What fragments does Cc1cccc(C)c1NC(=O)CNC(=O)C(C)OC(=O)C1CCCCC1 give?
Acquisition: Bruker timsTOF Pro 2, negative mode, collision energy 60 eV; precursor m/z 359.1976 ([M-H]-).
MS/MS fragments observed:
110.025|8 <C5H4NO2->
120.082|80 <C8H10N->
127.077|100 <C7H11O2->
130.067|11 <C9H8N->
159.094|42 <C10H11N2->
177.104|17 <C10H13N2O->
CCS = 186.8
